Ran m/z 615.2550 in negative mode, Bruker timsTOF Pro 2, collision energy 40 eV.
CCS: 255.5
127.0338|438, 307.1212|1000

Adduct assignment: [2M-H]-. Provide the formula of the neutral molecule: C14H20N4O2S. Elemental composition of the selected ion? C28H39N8O4S2-. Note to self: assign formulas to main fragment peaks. 127.0338 C5H7N2S-. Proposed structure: Cc1nc(NC(=O)NCC2CC(=O)N(C3CC3)C2)sc1C.
